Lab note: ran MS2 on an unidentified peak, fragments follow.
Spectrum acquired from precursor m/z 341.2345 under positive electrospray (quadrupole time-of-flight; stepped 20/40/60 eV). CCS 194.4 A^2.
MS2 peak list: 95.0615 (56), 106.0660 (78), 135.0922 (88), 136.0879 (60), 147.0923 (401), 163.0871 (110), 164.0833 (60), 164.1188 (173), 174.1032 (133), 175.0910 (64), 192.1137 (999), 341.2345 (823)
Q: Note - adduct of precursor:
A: [M+H]+
Q: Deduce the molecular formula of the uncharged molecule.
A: C20H28N4O
Q: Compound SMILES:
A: C1CNCC(c2nn(C)cc2C(=O)Nc2ccc(CC)c(CC)c2)C1
Q: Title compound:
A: N-(3,4-diethylphenyl)-1-methyl-3-(piperidin-3-yl)-1H-pyrazole-4-carboxamide
